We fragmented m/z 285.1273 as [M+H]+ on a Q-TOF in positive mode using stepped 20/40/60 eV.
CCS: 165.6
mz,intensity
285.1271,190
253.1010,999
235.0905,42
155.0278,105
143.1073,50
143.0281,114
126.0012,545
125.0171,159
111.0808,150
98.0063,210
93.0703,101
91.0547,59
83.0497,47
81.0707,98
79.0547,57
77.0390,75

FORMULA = C13H20N2O3S
NAME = N-[2-methoxy-1-(oxan-4-yl)ethyl]-5-methyl-1,2-thiazole-3-carboxamide
SMILES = COCC(NC(=O)c1cc(C)sn1)C1CCOCC1
